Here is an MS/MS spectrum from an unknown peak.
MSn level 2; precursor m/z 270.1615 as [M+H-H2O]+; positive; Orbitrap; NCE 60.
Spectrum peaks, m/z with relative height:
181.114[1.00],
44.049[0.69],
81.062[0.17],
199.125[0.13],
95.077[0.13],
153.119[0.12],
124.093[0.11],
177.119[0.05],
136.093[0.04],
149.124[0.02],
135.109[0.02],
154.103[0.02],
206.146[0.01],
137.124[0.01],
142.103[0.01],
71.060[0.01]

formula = C11H22BN3O5
name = Numidargistat
smiles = CC(N)C(=O)N1CC(CCCB(O)O)C(N)(C(=O)O)C1
